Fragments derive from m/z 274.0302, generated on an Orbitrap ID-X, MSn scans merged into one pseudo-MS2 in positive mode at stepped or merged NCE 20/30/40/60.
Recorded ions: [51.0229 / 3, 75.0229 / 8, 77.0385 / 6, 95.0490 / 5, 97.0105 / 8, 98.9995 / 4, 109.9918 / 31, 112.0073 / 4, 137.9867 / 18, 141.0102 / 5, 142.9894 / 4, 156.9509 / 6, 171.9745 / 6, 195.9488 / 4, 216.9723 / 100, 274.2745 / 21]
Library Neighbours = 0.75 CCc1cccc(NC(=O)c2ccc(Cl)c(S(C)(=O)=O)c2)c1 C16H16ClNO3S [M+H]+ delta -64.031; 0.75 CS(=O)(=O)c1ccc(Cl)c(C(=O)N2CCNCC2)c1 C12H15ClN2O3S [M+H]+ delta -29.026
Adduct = [M+H]+
Formula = C11H12ClNO3S
Fragments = 216.9723 C8H6ClO3S+, 171.9745 C7H5ClOS+, 137.9867 C7H3ClO+, 109.9918 C6H3Cl+, 75.0229 C6H3+
Diagnostic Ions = 77.0385 = phenyl
Groups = amide, sulfone, benzene ring, aryl chloride
Smiles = c1cc(C(=O)NC2CC2)cc(S(C)(=O)=O)c1Cl
